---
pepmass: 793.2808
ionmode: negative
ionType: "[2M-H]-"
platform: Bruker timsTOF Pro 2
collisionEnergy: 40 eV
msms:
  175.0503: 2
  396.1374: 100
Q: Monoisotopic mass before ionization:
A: 397.1438
Q: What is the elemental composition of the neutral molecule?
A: C21H20FN3O4
Q: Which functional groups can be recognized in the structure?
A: amide; phenol; methoxy; benzene ring; piperidine; aryl fluoride
Q: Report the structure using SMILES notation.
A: n1c(C2CCN(C(=O)c3ccc(O)cc3F)CC2)noc1-c1ccccc1OC
Q: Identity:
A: 3-fluoro-4-{4-[5-(2-methoxyphenyl)-1,2,4-oxadiazol-3-yl]piperidine-1-carbonyl}phenol
